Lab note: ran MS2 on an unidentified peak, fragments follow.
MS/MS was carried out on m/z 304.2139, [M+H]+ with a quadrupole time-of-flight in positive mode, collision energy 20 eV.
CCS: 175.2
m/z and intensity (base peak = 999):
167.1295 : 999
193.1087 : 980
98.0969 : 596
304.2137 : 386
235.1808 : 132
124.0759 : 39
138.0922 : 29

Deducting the [M+H]+ adduct from the precursor gives 304.2139 - 1.0073 = 303.2066 Da.
8 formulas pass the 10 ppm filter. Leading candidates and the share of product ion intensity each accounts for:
C16H25N5O +2.4 ppm, 100%
C14H30N3O2P -3.1 ppm, 95%
C15H30ClN3O -3.7 ppm, 93%
C15H29NO5 +6.8 ppm, 93%
Final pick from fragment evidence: C16H25N5O, at +2.4 ppm, RDBE 7.
Going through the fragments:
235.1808 C14H23N2O+, loss of C2H3N3
193.1087 C9H13N4O+, loss of C7H13N
167.1295 C8H15N4+, loss of C8H11NO
124.0759 C7H10NO+, loss of C9H16N4
98.0969 C6H12N+, loss of C10H14N4O
Assign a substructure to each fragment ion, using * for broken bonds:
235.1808 *CC1CCN(C(=O)NCC2CC=CCC2)CC1
193.1087 *C(=O)N1CCC(Cn2cncn2)CC1
167.1295 *N1CCC(Cn2cncn2)CC1
124.0759 *CC1CCN(C(*)=O)CC1
Correct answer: O=C(NCC1CC=CCC1)N1CCC(Cn2cncn2)CC1 with formula C16H25N5O
